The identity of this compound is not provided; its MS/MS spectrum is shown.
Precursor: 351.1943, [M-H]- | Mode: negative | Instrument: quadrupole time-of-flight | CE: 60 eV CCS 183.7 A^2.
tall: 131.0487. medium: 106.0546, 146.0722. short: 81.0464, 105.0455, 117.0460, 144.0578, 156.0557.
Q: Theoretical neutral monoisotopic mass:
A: 352.2012
Q: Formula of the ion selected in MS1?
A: C19H23N6O-
Q: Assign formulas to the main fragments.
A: 146.0722 C8H8N3-; 144.0578 C8H6N3-; 106.0546 C6H6N2-
Q: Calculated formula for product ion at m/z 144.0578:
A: C8H6N3-
Q: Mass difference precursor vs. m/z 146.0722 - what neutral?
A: C11H15N3O
Q: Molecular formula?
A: C19H24N6O
Q: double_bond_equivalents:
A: 11
Q: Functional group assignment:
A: lactam; benzene ring; imidazole
Q: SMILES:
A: CCN1C(=O)CC(CNc2nc3ccccc3n2C)C1c1nccn1C
